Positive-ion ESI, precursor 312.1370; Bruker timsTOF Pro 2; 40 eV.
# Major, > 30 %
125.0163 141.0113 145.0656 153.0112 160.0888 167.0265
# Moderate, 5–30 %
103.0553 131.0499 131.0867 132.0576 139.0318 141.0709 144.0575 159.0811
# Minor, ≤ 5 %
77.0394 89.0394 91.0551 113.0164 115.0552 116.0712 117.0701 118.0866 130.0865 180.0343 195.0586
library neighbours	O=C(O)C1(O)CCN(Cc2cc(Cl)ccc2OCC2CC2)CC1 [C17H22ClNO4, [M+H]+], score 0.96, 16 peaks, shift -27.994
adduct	[M+H]+
formula	C16H22ClNO3
fragments	167.0265 C9H8ClO+; 153.0112 C8H6ClO+; 145.0656 C10H9O+; 141.0113 C7H6ClO+; 125.0163 C7H6Cl+
diagnostic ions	125.0163 = chlorobenzyl, 91.0551 = benzyl/tropylium
smiles	OCC1CC(O)CN1Cc1cc(Cl)ccc1OCC1CC1
name	(3R,5S)-1-{[5-chloro-2-(cyclopropylmethoxy)phenyl]methyl}-5-(hydroxymethyl)pyrrolidin-3-ol
